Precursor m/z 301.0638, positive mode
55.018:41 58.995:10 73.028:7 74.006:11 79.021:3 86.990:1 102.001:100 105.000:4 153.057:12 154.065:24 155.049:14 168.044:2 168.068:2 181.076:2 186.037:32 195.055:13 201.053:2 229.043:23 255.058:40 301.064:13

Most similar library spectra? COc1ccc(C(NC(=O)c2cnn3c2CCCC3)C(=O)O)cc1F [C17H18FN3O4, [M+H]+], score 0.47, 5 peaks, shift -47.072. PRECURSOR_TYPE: [M+H]+. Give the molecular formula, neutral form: C15H12N2O3S. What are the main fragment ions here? 255.058 C14H11N2OS+, 229.043 C12H9N2OS+, 55.018 C3H3O+. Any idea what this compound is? 3-((5-(Naphthalen-2-yl)-1,3,4-oxadiazol-2-yl)thio)propanoic acid. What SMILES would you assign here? O=C(O)CCSc1nnc(-c2ccc3ccccc3c2)o1. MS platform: Orbitrap ID-X. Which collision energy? NCE 30%.
